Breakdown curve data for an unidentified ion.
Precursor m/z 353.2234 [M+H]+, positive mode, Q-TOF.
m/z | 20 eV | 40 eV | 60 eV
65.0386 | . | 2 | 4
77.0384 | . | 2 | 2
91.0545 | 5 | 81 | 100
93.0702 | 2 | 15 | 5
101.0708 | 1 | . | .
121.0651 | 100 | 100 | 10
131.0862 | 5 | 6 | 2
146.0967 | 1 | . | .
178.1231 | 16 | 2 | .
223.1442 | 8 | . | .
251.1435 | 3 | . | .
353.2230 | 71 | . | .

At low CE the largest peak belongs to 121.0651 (C8H9O+); by high CE, 91.0545 (C7H7+) is largest.
Question: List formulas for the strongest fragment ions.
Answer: 178.1231 C11H16NO+; 121.0651 C8H9O+; 93.0702 C7H9+; 91.0545 C7H7+
Question: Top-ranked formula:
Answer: C22H28N2O2
Question: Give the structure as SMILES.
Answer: COc1ccccc1CN(C)C(C)C(=O)NC1CCCc2ccccc21
